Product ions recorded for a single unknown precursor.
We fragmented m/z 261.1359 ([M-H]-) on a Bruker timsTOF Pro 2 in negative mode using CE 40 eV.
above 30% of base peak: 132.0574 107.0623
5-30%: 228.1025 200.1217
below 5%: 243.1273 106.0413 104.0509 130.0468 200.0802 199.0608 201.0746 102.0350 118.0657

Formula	C13H18N4O2
Smiles	CC1(C)C(=O)NCCN1C(=O)c1n[nH]c2c1CCC2
Name	4-{1H,4H,5H,6H-cyclopenta[c]pyrazole-3-carbonyl}-3,3-dimethylpiperazin-2-one
